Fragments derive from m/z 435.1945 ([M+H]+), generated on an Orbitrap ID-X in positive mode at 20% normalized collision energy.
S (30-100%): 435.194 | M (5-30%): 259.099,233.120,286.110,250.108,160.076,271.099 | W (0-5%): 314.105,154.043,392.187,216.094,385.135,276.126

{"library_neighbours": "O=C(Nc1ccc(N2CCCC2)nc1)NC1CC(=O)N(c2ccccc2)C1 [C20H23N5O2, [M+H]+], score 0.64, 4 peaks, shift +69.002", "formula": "C23H23FN6O2", "fragments": "314.105 C15H13FN5O2+, 286.110 C14H13FN5O+, 271.099 C14H12FN4O+, 250.108 C14H12N5+, 160.076 C10H10NO+", "smiles": "CCc1ccc(NC(=O)Cn2nc3cc(C)nc(Nc4ccc(F)c(C)c4)n3c2=O)cc1"}
